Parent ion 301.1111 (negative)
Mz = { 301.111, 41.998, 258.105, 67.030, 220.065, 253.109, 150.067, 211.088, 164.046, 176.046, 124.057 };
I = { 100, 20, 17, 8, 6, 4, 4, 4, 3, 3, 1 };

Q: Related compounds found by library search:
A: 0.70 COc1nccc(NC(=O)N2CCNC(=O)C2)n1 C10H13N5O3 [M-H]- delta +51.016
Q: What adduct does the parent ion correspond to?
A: [M-H]-
Q: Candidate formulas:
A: C7H17ClF2N8O (+0.6 ppm), C15H15FN4O2 (+1.6 ppm), C12H19ClF4N2 (+3.6 ppm); 18 CHNOPSFCl formulas within 5 ppm
Q: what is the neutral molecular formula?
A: C15H15FN4O2
Q: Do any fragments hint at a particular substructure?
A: 41.998 = cyanate
Q: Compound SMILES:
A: Cc1ccc(F)c(N2C(=O)NC(C)(Cn3cccn3)C2=O)c1
Q: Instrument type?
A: Orbitrap ID-X
Q: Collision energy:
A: NCE 20%
